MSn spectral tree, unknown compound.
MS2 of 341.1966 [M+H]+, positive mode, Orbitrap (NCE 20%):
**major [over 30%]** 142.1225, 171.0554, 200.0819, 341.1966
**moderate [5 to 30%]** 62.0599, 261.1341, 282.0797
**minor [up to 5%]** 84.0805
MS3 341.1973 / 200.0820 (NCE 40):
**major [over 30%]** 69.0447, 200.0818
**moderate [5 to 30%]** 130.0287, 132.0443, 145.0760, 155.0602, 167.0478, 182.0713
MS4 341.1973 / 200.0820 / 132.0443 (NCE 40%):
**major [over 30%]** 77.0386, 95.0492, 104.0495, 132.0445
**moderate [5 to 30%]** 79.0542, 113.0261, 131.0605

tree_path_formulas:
C19H25N4O2+, minus C8H15NO gives C11H10N3O+
{"formula": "C19H24N4O2", "smiles": "Cn1cc(NC(=O)N2CCOC3(CCCC3)C2)c(-c2ccccc2)n1", "name": "N-(1-methyl-3-phenyl-1H-pyrazol-4-yl)-6-oxa-9-azaspiro[4.5]decane-9-carboxamide"}
